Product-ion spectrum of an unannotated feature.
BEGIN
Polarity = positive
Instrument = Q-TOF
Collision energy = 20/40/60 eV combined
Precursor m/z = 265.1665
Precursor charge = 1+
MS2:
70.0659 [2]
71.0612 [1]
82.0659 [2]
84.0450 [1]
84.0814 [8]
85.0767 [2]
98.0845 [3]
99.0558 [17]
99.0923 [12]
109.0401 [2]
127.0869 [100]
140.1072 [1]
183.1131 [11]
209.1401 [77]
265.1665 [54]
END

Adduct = [M+H]+
Formula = C13H20N4O2
Smiles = CCC(=O)N1CCCN(c2nc(C3CC3)no2)CC1
